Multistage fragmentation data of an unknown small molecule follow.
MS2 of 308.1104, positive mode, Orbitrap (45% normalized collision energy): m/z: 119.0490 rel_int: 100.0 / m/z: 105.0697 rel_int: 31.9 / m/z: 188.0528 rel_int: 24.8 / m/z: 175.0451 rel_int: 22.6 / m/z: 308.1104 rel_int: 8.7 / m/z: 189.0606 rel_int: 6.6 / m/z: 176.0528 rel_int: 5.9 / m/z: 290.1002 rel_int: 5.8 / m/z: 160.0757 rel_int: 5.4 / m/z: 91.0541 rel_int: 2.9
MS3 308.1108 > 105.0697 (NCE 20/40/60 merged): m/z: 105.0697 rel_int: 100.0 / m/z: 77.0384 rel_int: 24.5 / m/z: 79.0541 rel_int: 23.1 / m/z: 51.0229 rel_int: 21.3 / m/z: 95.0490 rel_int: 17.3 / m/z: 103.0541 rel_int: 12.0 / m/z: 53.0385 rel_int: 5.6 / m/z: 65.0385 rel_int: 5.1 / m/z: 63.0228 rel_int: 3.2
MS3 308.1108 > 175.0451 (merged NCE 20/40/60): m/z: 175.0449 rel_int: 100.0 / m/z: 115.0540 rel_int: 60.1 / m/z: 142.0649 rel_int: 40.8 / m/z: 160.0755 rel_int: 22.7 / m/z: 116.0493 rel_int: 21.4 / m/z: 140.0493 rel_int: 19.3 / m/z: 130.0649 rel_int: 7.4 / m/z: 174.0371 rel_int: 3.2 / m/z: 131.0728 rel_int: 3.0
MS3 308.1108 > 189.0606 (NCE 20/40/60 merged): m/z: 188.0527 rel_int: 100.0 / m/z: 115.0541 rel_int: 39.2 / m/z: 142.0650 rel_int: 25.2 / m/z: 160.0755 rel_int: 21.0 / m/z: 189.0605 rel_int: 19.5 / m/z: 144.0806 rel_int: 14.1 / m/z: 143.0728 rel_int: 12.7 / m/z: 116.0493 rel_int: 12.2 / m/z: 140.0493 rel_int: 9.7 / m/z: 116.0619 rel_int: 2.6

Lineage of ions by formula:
C19H18NOS+ -(C11H9NOS)-> C8H9+
C19H18NOS+ -(C9H9O)-> C10H9NS+
C19H18NOS+ -(C8H7O)-> C11H11NS+
1. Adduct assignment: [M+H]+
2. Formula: C19H17NOS
3. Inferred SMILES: Cc1ccc(C(=O)CSc2cc(C)c3ccccc3n2)cc1
